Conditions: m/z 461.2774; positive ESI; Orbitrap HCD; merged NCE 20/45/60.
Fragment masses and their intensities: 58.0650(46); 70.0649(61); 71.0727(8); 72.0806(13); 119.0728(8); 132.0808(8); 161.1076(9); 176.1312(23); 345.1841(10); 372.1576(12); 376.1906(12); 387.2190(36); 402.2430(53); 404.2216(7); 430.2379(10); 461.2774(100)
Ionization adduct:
[M+H]+
What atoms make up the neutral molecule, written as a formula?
C25H32N8O
Translate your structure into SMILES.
CNC(=O)c1nn(C)c2c1C(C)(C)Cc1cnc(Nc3ccc(N4CCN(C)CC4)cc3)nc1-2
What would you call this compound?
Milciclib
